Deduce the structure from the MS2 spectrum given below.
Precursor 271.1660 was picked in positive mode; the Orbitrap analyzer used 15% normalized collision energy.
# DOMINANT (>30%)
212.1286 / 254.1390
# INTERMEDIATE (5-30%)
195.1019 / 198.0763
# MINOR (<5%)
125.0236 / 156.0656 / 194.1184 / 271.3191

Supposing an [M+NH4]+ ion, M works out to 271.1660 - 18.0338 = 253.1322 Da.
Searched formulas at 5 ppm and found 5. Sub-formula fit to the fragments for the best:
C10H20FNO5 -1.5 ppm, 0%
C14H15N5 -2.3 ppm, 0%
C13H19NO4 +3.0 ppm, 100%
C11H21F2NOS +3.9 ppm, 100%
Tied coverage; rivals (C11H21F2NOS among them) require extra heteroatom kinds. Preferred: C13H19NO4, +3.0 ppm, RDBE 5.
Working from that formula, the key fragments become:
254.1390 C13H20NO4+, loss of ammonia from the adduct (H3N)
212.1286 C11H18NO3+, loss of C2H5NO
198.0763 C9H12NO4+, loss of C4H11N
195.1019 C11H15O3+, loss of C2H8N2O
It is Campyrone A, C13H19NO4; SMILES string O(C)c1cc(C(NC(C)=O)C(C)CC)oc(=O)c1.
What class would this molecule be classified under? Organoheterocyclic compounds > Pyrans > Pyranones and derivatives
